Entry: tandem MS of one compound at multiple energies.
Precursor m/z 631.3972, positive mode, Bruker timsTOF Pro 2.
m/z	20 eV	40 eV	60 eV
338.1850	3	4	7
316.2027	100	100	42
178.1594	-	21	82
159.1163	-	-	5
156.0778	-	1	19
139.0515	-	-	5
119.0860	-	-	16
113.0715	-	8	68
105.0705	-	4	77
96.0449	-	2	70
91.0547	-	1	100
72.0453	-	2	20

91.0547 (C7H7+) becomes the base peak at high energy, while 316.2027 (C18H26N3O2+) holds that role at low energy.
adduct	[2M+H]+
fragments	316.2027 C18H26N3O2+, 178.1594 C12H20N+, 156.0778 C6H10N3O2+, 119.0860 C9H11+, 113.0715 C5H9N2O+, 105.0705 C8H9+, 96.0449 C5H6NO+, 91.0547 C7H7+
formula	C18H25N3O2
smiles	Cc1cc(CNC(=O)NCC(Cc2ccccc2)C(C)C)on1
name	1-(2-benzyl-3-methylbutyl)-3-[(3-methyl-1,2-oxazol-5-yl)methyl]urea
